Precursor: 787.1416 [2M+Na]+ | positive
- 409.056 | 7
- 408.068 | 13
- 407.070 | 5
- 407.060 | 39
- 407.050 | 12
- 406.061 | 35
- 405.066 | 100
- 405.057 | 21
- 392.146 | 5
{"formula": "C17H19ClN2O4S", "instrument": "Bruker timsTOF Pro 2", "collision_energy": "20 eV", "ccs": "245.2"}
